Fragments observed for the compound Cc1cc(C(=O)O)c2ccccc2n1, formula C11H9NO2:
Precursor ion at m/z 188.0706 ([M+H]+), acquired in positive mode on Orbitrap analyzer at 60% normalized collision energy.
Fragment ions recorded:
77.0383 29
91.0539 20
95.0489 43
103.0539 42
115.0540 40
116.0493 11
117.0571 23
118.0649 19
128.0493 43
142.0650 29
143.0728 65
144.0806 100
146.0600 15
160.0756 92
188.0707 14
